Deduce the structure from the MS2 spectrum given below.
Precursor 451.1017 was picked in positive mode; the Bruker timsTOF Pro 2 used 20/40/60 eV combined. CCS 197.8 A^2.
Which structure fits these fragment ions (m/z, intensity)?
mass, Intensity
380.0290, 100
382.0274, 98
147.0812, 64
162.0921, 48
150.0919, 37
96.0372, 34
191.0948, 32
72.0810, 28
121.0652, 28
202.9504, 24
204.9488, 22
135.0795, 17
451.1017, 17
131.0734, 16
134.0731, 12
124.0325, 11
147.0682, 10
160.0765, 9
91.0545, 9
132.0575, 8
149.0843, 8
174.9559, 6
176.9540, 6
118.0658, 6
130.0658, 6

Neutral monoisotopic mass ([M+H]+): 451.1017 - 1.0073 = 450.0944 Da
Elemental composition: C21H24BrFN2O3, -2.2 ppm, RDBE 10.
Interpretation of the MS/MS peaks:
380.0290 C17H16BrFNO3+, loss of pyrrolidine (C4H9N)
202.9504 C7H5BrFO+, loss of C14H20N2O2
150.0919 C9H12NO+, loss of C12H13BrFNO2
135.0795 C9H11O+, loss of C12H14BrFN2O2
134.0731 C9H10O+, loss of C12H15BrFN2O2
131.0734 C9H9N+, loss of C12H16BrFNO3
121.0652 C8H9O+, loss of C13H16BrFN2O2
96.0372 C6H5F+, loss of C15H20BrN2O3
72.0810 C4H10N+, loss of C17H15BrFNO3
Hence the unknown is COc1ccc(C(CNC(=O)COc2ccc(F)cc2Br)N2CCCC2)cc1, corresponding to C21H24BrFN2O3.
